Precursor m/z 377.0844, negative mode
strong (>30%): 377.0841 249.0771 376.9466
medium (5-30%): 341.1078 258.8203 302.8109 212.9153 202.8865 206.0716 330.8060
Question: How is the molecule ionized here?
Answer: [M+Cl]-
Question: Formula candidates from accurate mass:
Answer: C15H20FN2O4P (+1.5 ppm), C25H14N2 (-2.0 ppm), C12H22O11 (-3.5 ppm), C14H16F6N2O (-4.9 ppm), C15H23N2O3PS (-5.0 ppm); 38 CHNOPSFCl formulas within 5 ppm
Question: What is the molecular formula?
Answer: C12H22O11
Question: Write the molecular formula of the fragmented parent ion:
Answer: C12H22ClO11-
Question: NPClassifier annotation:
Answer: Carbohydrates > Saccharides > Disaccharides
Question: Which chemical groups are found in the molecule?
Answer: alcohol; glycoside
Question: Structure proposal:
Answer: OCC1OC(OC2OC(CO)C(O)C(O)C2O)C(O)C(O)C1O
Question: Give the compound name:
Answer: trehalose
Question: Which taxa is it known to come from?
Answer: Caenorhabditis elegans, Streptomyces coelicolor, Streptomyces albidoflavus, Phellinus igniarius, among others
Question: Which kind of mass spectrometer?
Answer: Orbitrap ID-X
Question: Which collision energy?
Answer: stepped or merged NCE 20/30/60
